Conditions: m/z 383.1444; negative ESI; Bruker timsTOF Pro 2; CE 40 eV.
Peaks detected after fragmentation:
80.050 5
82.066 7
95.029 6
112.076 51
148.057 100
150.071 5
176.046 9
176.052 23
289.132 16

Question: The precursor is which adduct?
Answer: [M+HCOO]-
Question: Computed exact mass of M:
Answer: 338.1464
Question: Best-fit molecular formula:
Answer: C17H23FN2O2S
Question: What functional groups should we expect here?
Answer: urea; thioether; benzene ring; aryl fluoride
Question: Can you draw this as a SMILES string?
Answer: CSC1(CNC(=O)NC2CCc3ccc(F)cc32)CCOCC1
